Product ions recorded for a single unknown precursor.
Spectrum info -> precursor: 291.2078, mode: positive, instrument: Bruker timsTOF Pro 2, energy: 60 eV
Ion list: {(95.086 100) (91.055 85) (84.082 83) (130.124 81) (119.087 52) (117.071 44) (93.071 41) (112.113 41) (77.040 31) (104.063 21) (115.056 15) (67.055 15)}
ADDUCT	[M+H]+
FORMULA	C17H26N2O2
GROUPS	alcohol, urea, benzene ring, piperidine
SMILES	Cc1ccc(CCNC(=O)N2CCCCC2CCO)cc1
